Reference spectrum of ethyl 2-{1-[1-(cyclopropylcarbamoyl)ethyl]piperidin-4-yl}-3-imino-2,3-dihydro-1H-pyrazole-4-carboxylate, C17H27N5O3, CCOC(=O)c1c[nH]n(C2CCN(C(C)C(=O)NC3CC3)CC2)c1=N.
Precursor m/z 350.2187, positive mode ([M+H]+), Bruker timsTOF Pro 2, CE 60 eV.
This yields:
70.0656 (rel. 0.02), 79.0548 (rel. 0.11), 81.0710 (rel. 0.17), 82.0656 (rel. 0.13), 84.0813 (rel. 0.12), 94.0651 (rel. 0.02), 95.0736 (rel. 0.02), 98.0970 (rel. 0.40), 108.0816 (rel. 0.04), 110.0353 (rel. 0.10), 110.0971 (rel. 1.00), 122.0362 (rel. 0.04), 140.0461 (rel. 0.02), 162.0668 (rel. 0.05), 168.0777 (rel. 0.02)
CCS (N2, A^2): 188.1
